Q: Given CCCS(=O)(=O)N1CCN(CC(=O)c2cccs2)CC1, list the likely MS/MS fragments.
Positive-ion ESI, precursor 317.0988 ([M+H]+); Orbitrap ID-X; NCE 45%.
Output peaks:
- 56.0492	0.034 = C3H6N+
- 70.0647	0.039 = C4H8N+
- 97.0103	0.040 = C5H5S+
- 97.0756	0.057 = C5H9N2+
- 99.0912	1.000 = C5H11N2+
- 205.1005	0.162 = C8H17N2O2S+
